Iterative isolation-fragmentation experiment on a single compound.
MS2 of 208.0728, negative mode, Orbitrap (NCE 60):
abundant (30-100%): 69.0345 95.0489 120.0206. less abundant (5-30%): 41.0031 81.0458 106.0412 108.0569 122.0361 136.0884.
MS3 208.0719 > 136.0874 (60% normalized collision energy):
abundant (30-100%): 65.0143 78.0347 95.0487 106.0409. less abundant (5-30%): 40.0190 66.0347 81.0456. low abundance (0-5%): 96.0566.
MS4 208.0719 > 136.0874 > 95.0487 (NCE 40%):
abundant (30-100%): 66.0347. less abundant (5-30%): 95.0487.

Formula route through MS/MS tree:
C9H10N3O3- -(C2O3)-> C7H10N3- -(C3H5)-> C4H5N3-
adduct: [M-H]-
formula: C9H11N3O3
smiles: n1c(C)cc2n1CCC(=O)N2CC(=O)O
